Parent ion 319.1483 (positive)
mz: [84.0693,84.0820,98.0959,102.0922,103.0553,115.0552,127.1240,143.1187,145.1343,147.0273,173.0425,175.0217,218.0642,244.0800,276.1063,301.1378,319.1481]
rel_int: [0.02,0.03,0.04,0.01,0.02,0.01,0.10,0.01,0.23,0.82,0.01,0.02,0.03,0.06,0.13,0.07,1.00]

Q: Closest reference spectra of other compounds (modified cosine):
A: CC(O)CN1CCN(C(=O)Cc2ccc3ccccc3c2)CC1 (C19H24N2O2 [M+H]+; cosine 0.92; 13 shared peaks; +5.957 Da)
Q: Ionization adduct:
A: [M+H]+
Q: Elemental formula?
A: C17H22N2O2S
Q: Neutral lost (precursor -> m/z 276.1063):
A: C2H5N
Q: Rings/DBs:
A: 8
Q: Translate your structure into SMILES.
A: CC(O)CN1CCN(C(=O)Cc2csc3ccccc23)CC1
Q: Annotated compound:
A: 2-(1-benzothiophen-3-yl)-1-[4-(2-hydroxypropyl)piperazin-1-yl]ethan-1-one
Q: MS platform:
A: Bruker timsTOF Pro 2
Q: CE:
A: stepped 20/40/60 eV
Q: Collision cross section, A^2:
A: 172.5
